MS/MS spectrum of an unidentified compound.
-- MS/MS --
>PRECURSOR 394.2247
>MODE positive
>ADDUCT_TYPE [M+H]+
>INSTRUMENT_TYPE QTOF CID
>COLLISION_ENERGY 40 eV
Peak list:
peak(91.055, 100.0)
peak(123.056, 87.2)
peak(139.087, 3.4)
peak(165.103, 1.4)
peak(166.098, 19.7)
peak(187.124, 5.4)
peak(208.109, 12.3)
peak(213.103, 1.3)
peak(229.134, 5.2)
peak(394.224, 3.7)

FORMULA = C22H27N5O2
SMILES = c1(C(=O)N2CCOCC2c2c(C)nn(Cc3ccccc3)c2C)cnn(C)c1C
